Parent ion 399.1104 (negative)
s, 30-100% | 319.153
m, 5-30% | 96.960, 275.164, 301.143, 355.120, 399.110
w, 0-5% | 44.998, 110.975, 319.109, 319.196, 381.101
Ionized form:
[M-H]-
Identify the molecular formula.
C18H24O8S
Diagnostic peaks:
96.960 = hydrogen sulfate
Moieties:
lactone; phenol; alcohol; sulfate ester; benzene ring
Predicted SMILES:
CC1CCCC(O)CCCC=Cc2cc(OS(=O)(=O)O)cc(O)c2C(=O)O1
Instrument:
Orbitrap ID-X
Collision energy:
NCE 30
